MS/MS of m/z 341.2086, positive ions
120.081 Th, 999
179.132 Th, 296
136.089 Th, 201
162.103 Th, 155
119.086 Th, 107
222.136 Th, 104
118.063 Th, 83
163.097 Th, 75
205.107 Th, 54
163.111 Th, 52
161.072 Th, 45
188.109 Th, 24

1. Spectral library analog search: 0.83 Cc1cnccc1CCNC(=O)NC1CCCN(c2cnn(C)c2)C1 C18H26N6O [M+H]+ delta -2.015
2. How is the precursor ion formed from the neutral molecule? [M+H]+
3. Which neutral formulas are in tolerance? C18H24N6O (+0.5 ppm), C16H33ClO5 (-1.0 ppm), C13H24F4N6 (+4.3 ppm); 33 CHNOPSFCl formulas within 10 ppm
4. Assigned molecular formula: C18H24N6O
5. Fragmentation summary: 222.136 C10H16N5O+; 163.097 C8H11N4+; 162.103 C9H12N3+; 120.081 C8H10N+; 118.063 C8H8N+
6. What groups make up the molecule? urea; pyridine; piperazine; pyrimidine
7. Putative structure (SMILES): Cc1nccc(N2CCN(C(=O)NCCc3ccncc3C)CC2)n1
8. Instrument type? Bruker timsTOF Pro 2
9. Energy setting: 40 eV
10. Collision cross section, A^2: 172.5
